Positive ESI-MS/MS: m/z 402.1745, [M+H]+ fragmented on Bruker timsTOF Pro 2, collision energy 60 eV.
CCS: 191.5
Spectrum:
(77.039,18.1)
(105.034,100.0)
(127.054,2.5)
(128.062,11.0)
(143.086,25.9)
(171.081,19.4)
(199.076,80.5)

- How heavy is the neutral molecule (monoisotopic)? 401.1661
- The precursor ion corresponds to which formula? C22H28NO4S+
- The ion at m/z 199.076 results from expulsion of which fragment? C9H17NO2S
- Assigned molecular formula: C22H27NO4S
- DBE: 10
- Key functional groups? amide, benzene ring, furan
- Structure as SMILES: Cc1oc(-c2ccccc2)c(C(=O)N2CCS(=O)(=O)C3(CCCCC3)C2)c1C
